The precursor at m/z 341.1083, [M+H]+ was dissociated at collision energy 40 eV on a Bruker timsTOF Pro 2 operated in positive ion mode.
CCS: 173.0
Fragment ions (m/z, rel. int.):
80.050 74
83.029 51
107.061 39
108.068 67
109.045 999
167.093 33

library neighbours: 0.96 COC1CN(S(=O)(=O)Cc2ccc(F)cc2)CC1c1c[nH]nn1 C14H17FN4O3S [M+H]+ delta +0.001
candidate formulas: C12H20O11 (+1.4 ppm), C14H17FN4O3S (+1.4 ppm), C12H14F2N8S (-5.9 ppm), C14H22F2O3S2 (+9.4 ppm); 91 CHNOPSFCl formulas within 10 ppm
formula: C14H17FN4O3S
diagnostic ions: 109.045 = fluorobenzyl
smiles: COC1CN(S(=O)(=O)Cc2ccccc2F)CC1c1c[nH]nn1
